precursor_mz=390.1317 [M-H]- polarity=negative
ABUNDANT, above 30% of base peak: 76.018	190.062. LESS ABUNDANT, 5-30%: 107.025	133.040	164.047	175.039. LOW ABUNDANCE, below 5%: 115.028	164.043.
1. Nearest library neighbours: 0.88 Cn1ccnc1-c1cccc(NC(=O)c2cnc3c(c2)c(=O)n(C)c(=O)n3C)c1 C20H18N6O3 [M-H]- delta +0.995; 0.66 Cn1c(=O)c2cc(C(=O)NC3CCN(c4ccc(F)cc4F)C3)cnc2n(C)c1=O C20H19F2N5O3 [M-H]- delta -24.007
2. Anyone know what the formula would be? C19H17N7O3
3. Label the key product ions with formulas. 190.062 C9H8N3O2-
4. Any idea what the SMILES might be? Cn1cnc(-c2cccc(NC(=O)c3cnc4c(c3)c(=O)n(C)c(=O)n4C)c2)n1
5. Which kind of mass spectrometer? Bruker timsTOF Pro 2
6. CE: 60 eV
7. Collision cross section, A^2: 203.9
